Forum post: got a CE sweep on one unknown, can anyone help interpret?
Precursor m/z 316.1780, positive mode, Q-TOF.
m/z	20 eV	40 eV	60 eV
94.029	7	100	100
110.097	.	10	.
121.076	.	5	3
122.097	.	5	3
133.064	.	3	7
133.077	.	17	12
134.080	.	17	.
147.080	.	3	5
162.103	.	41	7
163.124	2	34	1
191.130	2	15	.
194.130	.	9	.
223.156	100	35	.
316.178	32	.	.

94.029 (C5H4NO+) becomes the base peak at high energy, while 223.156 (C11H19N4O+) holds that role at low energy.
Adduct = [M+H]+
Fragments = 223.156 C11H19N4O+; 191.130 C10H15N4+; 163.124 C10H15N2+; 162.103 C9H12N3+; 133.077 C8H9N2+; 110.097 C7H12N+; 94.029 C5H4NO+
Formula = C16H21N5O2
Smiles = COCc1n[nH]c(C2CN(C(=O)c3cc[nH]c3)CC2C2CC2)n1
